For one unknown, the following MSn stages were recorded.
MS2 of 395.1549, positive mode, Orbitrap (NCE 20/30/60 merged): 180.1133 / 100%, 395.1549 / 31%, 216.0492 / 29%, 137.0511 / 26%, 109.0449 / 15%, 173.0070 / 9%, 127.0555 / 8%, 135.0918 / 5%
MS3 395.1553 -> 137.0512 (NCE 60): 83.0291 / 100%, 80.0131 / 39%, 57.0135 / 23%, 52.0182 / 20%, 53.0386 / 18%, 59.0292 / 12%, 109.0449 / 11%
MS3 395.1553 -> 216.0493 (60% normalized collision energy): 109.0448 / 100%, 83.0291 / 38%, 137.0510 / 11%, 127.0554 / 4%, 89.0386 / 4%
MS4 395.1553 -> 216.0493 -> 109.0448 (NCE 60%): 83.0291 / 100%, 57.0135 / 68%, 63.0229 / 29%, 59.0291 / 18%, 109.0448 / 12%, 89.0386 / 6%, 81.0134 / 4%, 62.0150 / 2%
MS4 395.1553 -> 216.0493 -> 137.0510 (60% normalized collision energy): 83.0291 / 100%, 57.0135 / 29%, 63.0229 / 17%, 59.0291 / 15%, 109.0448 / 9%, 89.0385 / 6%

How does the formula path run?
C18H24FN4O3S+ -(C9H13N3O)-> C9H11FNO2S+ -(C2H5NO2S)-> C7H6F+
So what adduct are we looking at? [M+H]+. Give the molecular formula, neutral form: C18H23FN4O3S. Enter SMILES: C1CCCCN1c1cc(OCCNS(=O)(=O)c2ccc(F)c(C)c2)ncn1.
